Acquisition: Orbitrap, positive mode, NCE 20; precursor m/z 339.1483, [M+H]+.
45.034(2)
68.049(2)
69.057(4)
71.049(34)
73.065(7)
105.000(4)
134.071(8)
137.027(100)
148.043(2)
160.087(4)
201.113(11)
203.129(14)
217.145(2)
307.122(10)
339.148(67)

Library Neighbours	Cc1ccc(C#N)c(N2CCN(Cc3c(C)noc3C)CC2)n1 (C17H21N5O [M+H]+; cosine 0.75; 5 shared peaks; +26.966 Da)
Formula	C15H22N4O3S
Fragments	307.122 C14H19N4O2S+, 203.129 C11H15N4+, 201.113 C11H13N4+, 137.027 C4H9O3S+, 71.049 C4H7O+
Smiles	c1cnc(N2CCN(S(=O)(=O)CCCOC)CC2)c(C#N)c1C
